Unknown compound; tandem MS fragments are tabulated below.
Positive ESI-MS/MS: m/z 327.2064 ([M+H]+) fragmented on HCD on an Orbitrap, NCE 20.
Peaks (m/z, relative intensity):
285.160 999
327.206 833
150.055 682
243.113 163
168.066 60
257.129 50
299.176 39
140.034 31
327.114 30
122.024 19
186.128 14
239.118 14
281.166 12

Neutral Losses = C2H4 (ethylene) to 299.176, C3H6 (propene) to 285.160
Formula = C20H26N2O2
Groups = amide, benzene ring, pyridine
Smiles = CCOc1ncccc1C(=O)Nc1c(C(C)C)cccc1C(C)C
